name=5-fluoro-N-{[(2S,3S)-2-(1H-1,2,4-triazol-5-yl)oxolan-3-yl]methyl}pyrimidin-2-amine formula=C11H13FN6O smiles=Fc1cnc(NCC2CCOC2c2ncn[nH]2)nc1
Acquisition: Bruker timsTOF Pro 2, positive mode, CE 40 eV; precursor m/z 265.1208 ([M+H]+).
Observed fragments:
(78.0345, 4%)  (82.0404, 3%)[C3H4N3+]  (83.0493, 4%)[C5H7O+]  (95.0609, 6%)  (97.0202, 5%)[C4H2FN2+]  (99.0359, 10%)[C4H4FN2+]  (107.0485, 2%)  (120.0563, 3%)  (122.0722, 40%)  (124.0880, 4%)
(126.0470, 100%)[C5H5FN3+]  (134.0719, 5%)  (140.0827, 4%)[C6H10N3O+]  (152.0826, 11%)[C7H10N3O+]
CCS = 152.7
